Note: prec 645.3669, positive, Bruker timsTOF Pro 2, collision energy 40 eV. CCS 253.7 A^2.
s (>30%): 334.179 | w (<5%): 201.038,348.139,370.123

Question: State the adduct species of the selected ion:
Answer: [2M+Na]+
Question: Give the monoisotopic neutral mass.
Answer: 311.1885
Question: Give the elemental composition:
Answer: C20H25NO2
